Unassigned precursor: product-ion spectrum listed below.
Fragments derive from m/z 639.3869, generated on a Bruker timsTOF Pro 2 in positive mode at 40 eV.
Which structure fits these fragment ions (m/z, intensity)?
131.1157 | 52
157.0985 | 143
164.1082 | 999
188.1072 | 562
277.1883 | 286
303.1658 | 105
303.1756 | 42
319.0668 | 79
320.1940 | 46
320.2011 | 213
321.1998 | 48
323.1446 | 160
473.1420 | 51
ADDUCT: [2M+H]+
FORMULA: C17H25N3O3
SMILES: CCC(C)C(NC(N)=O)C(=O)N1Cc2ccccc2OCC1C
NAME: [3-methyl-1-(3-methyl-2,3,4,5-tetrahydro-1,4-benzoxazepin-4-yl)-1-oxopentan-2-yl]urea
